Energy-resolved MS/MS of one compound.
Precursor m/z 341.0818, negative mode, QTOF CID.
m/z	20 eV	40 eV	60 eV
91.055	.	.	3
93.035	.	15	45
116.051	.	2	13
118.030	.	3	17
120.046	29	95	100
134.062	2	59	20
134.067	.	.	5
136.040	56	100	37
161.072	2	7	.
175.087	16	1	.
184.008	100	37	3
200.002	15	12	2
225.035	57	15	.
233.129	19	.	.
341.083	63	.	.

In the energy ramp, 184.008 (C7H6NO3S-) starts as the base peak and 120.046 (C7H6NO-) ends as it.
What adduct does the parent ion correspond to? [M-H]-. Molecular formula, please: C14H18N2O6S. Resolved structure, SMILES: CC1(C)CN(S(=O)(=O)c2ccc(C(N)=O)cc2)C(C(=O)O)CO1.
